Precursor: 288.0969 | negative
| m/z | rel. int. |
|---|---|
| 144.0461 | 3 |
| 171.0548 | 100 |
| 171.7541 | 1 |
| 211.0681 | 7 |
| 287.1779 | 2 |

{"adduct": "[M-H]-", "candidate_formulas": "C13H18F2NO2P (-0.5 ppm), C12H14F3N3O2 (+1.3 ppm), C7H21ClN5O3P (-10.0 ppm); 28 CHNOPSFCl formulas within 10 ppm", "formula": "C12H14F3N3O2", "fragments": "211.0681 C10H9F2N2O-; 171.0548 C10H7N2O-", "smiles": "CNC(=O)NC(=O)CNc1ccccc1CC(F)(F)F", "instrument": "Bruker timsTOF Pro 2", "collision_energy": "20 eV", "ccs": "172.0"}
